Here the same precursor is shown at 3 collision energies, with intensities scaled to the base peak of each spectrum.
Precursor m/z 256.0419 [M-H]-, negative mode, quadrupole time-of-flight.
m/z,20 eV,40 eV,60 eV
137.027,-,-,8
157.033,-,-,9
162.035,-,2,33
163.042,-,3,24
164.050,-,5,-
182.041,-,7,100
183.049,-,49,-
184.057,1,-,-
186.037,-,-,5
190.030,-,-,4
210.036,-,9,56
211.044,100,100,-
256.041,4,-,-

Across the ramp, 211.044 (C13H6FNO-) is the base peak at the low end and 182.041 (C12H5FN-) at the high end.
Formula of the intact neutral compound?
C14H8FNO3
Which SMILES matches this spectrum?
O=C(O)c1ccc2noc(-c3ccc(F)cc3)c2c1
